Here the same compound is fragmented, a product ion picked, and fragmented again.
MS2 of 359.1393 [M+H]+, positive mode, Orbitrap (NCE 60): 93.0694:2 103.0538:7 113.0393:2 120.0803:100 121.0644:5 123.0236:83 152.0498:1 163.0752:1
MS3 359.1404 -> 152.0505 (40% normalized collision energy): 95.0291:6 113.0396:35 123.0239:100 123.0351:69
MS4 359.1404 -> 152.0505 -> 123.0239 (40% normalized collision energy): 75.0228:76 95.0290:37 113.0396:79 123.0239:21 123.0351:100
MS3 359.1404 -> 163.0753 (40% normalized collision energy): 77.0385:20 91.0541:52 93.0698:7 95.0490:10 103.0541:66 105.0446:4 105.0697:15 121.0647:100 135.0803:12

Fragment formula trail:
C19H20FN2O4+ -(C11H13NO3)-> C8H7FNO+ -(CH3N)-> C7H4FO+
C19H20FN2O4+ -(C9H9FN2O2)-> C10H11O2+
Question: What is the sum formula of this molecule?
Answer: C19H19FN2O4
Question: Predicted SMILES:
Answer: COC(=O)C(Cc1ccccc1)NC(=O)CNC(=O)c1ccc(F)cc1
